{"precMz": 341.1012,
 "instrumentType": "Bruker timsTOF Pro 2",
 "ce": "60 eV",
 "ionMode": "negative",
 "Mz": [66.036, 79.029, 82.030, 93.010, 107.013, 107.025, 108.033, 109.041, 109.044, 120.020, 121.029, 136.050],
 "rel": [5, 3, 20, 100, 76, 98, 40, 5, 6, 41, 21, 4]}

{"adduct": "[M-H]-", "formula": "C15H14N6O4", "smiles": "COC(=O)c1ccc(NC(=O)Cn2nnc3c(cnn3C)c2=O)cc1"}
